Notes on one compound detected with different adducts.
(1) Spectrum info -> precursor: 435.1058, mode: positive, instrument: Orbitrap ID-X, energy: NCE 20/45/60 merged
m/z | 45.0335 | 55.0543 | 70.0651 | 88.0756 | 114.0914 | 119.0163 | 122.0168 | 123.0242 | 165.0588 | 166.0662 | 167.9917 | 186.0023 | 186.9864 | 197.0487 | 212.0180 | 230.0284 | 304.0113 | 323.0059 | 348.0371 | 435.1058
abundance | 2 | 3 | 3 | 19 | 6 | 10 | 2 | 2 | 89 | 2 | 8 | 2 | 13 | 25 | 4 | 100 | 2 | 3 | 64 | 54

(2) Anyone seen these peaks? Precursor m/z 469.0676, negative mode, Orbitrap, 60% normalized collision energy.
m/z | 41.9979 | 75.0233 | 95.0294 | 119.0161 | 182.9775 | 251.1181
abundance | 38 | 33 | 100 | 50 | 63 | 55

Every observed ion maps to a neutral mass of 434.0985 from 435.1058 as [M+H]+, 434.0982 from 469.0676 as [M+Cl]-.
{"formula": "C17H23FN2O6S2", "fragments": "from the [M+Cl]- precursor, 41.9979 CNO-", "class": "Benzoic acids and derivatives", "smiles": "O=C(NCCN1CCOCC1)c1cc(S(=O)(=O)C2CCS(=O)(=O)C2)ccc1F"}
